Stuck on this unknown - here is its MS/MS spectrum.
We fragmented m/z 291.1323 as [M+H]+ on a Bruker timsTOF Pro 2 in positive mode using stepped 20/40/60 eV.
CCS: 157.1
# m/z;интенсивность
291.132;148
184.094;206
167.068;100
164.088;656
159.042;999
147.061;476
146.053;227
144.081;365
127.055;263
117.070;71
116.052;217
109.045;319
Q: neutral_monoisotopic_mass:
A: 290.1242
Q: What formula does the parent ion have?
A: C13H18F3N2O2+
Q: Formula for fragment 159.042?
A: C8H6F3+
Q: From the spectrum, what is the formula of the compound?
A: C13H17F3N2O2
Q: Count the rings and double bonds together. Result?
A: 5
Q: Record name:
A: 3-(2-hydroxyethyl)-1-{1-[2-(trifluoromethyl)phenyl]propan-2-yl}urea
Q: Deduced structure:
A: CC(Cc1ccccc1C(F)(F)F)NC(=O)NCCO
